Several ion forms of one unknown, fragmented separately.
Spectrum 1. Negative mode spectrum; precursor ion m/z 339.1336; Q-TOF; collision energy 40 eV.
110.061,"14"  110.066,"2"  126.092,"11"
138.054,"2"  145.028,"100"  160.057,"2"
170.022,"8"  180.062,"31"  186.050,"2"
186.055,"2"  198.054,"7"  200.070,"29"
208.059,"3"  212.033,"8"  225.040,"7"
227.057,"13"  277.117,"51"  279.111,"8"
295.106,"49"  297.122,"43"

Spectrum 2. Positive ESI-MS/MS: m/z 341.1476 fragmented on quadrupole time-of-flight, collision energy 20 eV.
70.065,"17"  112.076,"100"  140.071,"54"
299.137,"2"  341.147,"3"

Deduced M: 340.1409 from 339.1336 as [M-H]-, 340.1403 from 341.1476 as [M+H]+.
Formula	C17H19F3N2O2
Fragments	from the [M+H]+ precursor, 140.071 C7H10NO2+; 112.076 C6H10NO+; 70.065 C4H8N+
Smiles	CC(=O)N1CCCC1C(=O)NC1(c2ccc(C(F)(F)F)cc2)CC1
